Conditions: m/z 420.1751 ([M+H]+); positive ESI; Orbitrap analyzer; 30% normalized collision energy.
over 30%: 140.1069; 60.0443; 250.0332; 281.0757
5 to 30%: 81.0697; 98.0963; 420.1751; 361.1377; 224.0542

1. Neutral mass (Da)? 419.1679
2. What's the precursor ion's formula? C21H27FN3O3S+
3. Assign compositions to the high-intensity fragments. 281.0757 C13H14FN2O2S+, 250.0332 C12H9FNO2S+, 140.1069 C8H14NO+, 81.0697 C6H9+, 60.0443 C2H6NO+
4. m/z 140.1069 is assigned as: C8H14NO+
5. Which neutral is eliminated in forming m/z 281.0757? C8H13NO
6. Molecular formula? C21H26FN3O3S
7. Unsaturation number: 10
8. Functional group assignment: amide; methoxy; benzene ring; thiazole; aryl fluoride
9. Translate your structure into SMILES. COc1ccc(-c2nc(C)c(C(=O)N(C)C3CCC(NC(C)=O)CC3)s2)c(F)c1
